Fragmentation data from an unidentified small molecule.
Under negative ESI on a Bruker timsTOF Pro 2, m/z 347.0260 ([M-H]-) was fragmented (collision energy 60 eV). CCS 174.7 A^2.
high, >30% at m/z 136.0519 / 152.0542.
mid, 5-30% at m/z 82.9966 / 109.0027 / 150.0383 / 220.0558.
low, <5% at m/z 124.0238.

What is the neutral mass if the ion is [M-H]-? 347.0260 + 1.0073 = 348.0333 Da.
Formula: C12H11F3N4OS2, +1.8 ppm, RDBE 8 (one of 134 candidates at 10 ppm).
Main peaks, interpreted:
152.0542 C8H10NS-, loss of C4F3N3OS
150.0383 C8H8NS-, loss of C4H2F3N3OS
82.9966 C4H3S-, loss of C8H7F3N4OS
Structural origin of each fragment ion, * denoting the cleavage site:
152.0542 *N1CCCC1c1cccs1
150.0383 *N1CCCC1c1cccs1
82.9966 *c1cccs1
The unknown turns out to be 2-(thiophen-2-yl)-N-[5-(trifluoromethyl)-1,3,4-thiadiazol-2-yl]pyrrolidine-1-carboxamide; its formula is C12H11F3N4OS2 and its SMILES is O=C(Nc1nnc(C(F)(F)F)s1)N1CCCC1c1cccs1.
